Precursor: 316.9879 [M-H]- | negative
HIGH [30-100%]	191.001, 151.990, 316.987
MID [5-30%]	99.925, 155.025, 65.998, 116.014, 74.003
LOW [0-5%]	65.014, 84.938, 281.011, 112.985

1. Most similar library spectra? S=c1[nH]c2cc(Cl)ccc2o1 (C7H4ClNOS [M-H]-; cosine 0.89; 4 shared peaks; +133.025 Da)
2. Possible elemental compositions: C7H4F5N4O3P (+3.3 ppm), C11H8FO8P (+3.4 ppm), C15H8Cl2N2O2 (-3.5 ppm), C6H10Cl2FN6O2P (-3.8 ppm), C14H4F6S (+4.4 ppm); 51 CHNOPSFCl formulas within 5 ppm
3. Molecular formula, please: C15H8Cl2N2O2
4. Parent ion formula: C15H7Cl2N2O2-
5. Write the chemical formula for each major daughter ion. 151.990 C7H3ClNO-; 116.014 C7H2NO-
6. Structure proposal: Clc1ccc2oc(Cc3nc4cc(Cl)ccc4o3)nc2c1
7. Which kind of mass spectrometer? Orbitrap ID-X, MSn scans merged into one pseudo-MS2
8. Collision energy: NCE 20/40/60 merged
